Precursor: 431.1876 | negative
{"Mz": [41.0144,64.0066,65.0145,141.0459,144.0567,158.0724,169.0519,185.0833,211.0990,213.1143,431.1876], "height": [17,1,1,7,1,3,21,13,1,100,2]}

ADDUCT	[M-H]-
CANDIDATE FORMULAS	C20H28N6O3S (+1.2 ppm), C15H29ClN10OS (+3.2 ppm), C18H38FO4PS2 (+3.6 ppm); 78 CHNOPSFCl formulas within 5 ppm
FORMULA	C20H28N6O3S
GROUPS	sulfonamide; urea; benzene ring; piperidine; pyrrolidine
SMILES	CCS(=O)(=O)N1CCC(NC(=O)N2CCCC2c2nc(-c3ccccc3)n[nH]2)CC1
INSTRUMENT	Orbitrap ID-X, MSn scans merged into one pseudo-MS2
COLLISION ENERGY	merged NCE 20/30/40/60
